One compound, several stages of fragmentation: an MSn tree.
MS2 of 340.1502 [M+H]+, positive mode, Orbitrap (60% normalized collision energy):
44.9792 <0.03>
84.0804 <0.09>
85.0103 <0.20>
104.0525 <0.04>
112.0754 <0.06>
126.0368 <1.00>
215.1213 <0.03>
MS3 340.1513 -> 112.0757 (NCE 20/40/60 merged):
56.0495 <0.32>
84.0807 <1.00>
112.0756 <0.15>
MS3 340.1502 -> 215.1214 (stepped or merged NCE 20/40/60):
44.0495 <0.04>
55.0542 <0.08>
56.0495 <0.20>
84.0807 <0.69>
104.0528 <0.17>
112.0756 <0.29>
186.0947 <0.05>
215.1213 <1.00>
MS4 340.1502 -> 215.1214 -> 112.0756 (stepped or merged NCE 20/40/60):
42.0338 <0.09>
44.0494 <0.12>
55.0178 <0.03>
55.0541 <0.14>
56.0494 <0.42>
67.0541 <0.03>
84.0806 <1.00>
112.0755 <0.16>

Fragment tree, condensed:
C16H26N3OS2+ -(C10H16N2S2)-> C6H10NO+
C16H26N3OS2+ -(C6H7NS)-> C10H19N2OS+ -(C4H9NS)-> C6H10NO+
formula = C16H25N3OS2
smiles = Cc1nc(C)c(CN2CCCC(C(=O)N3CCSCC3)C2)s1
